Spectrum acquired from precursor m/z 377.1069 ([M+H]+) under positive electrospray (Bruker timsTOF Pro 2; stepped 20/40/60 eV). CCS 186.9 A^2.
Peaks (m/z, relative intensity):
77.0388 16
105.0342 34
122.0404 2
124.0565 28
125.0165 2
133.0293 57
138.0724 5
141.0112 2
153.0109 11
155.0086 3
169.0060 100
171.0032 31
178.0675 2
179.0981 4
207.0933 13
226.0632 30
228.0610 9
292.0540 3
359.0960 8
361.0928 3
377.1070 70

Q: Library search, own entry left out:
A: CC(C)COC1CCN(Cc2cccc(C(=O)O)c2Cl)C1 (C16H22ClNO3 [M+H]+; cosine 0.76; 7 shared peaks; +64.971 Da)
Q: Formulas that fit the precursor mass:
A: C19H18ClFN2O3 (+1.7 ppm), C13H19F3O9 (+4.0 ppm), C12H23ClFN2O6P (+8.0 ppm), C11H19ClF2N4O6 (+9.3 ppm); 145 CHNOPSFCl formulas within 10 ppm
Q: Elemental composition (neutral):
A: C19H18ClFN2O3
Q: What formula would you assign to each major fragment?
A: 359.0960 C19H17ClFN2O2+, 226.0632 C11H13ClNO2+, 179.0981 C10H12FN2+, 138.0724 C8H9FN+, 124.0565 C7H7FN+, 77.0388 C6H5+
Q: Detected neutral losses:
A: H2O (water) to 359.0960
Q: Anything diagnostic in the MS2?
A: 77.0388 = phenyl
Q: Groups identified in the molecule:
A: carboxylic acid, lactam, tertiary amine, benzene ring, aryl fluoride, aryl chloride
Q: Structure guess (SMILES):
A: CN(Cc1cccc(C(=O)O)c1Cl)C1CCN(c2ccccc2F)C1=O
